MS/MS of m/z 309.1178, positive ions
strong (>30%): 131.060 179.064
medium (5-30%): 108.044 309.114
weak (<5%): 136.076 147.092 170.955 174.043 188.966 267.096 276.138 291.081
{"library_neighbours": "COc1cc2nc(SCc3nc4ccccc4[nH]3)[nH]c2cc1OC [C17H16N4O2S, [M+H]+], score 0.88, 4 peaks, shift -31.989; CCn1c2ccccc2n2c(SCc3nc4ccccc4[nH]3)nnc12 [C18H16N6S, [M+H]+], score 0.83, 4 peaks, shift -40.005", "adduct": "[M+H]+", "formula": "C17H16N4S", "precursor_ion": "C17H17N4S+", "fragments": "179.064 C9H11N2S+", "groups": "thioether, benzene ring, imidazole", "smiles": "CCn1c(SCc2nc3ccccc3[nH]2)nc2ccccc21", "instrument": "Orbitrap ID-X", "collision_energy": "30% (normalized)"}
